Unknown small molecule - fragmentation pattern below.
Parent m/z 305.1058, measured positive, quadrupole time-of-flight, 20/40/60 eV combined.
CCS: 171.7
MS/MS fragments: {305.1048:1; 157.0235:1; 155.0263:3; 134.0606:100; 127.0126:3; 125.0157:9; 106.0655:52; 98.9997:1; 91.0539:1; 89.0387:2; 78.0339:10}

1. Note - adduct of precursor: [M+H]+
2. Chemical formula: C16H17ClN2O2
3. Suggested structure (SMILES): COc1cccc(Cl)c1CNC(=O)CCc1ccccn1
